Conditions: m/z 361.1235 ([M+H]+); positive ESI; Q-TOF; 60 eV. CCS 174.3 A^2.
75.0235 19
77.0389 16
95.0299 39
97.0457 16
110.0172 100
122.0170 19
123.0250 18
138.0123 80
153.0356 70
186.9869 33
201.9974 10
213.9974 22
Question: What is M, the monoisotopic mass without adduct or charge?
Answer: 360.1155
Question: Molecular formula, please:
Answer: C15H21FN2O5S
Question: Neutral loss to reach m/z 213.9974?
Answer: C7H17NO2
Question: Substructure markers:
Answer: 77.0389 = phenyl
Question: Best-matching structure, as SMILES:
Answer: CCN(CC(=O)NC(C)C)S(=O)(=O)c1cccc(F)c1C(=O)OC
